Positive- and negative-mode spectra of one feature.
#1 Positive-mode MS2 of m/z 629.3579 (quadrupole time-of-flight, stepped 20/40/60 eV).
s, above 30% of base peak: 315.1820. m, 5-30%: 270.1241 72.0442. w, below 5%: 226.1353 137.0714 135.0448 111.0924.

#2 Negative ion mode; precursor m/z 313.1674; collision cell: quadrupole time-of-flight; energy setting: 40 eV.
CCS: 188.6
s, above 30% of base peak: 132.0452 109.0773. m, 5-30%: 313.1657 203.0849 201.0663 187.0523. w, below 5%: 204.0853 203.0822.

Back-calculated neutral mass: 314.1753 from 629.3579 as [2M+H]+; 314.1747 from 313.1674 as [M-H]-.
Formula: C17H22N4O2
Fragments: from the [M-H]- precursor, 203.0822 C11H11N2O2-, 187.0523 C10H7N2O2-, 132.0452 C8H6NO-, 109.0773 C6H9N2-
Smiles: CCc1cc(C(=O)Nc2ccc(C(=O)N(C)C)c(C)c2)n(C)n1
